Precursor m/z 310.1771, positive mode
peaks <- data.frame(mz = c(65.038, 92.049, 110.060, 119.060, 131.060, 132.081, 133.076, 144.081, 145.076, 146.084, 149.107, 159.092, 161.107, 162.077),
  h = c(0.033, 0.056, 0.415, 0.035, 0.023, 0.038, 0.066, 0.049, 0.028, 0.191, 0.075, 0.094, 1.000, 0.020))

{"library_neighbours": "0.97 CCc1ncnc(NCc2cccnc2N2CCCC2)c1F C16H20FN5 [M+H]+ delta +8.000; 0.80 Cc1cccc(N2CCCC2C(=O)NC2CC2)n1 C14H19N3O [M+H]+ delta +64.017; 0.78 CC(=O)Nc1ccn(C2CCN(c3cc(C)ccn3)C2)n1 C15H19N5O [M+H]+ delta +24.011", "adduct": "[M+H]+", "formula": "C16H19N7", "fragments": "161.107 C10H13N2+; 159.092 C10H11N2+; 149.107 C9H13N2+; 146.084 C9H10N2+; 144.081 C10H10N+; 133.076 C8H9N2+; 132.081 C9H10N+; 92.049 C6H6N+", "smiles": "Cn1cnc2c(NCc3cccnc3N3CCCC3)ncnc21", "instrument": "Orbitrap ID-X", "collision_energy": "NCE 60"}
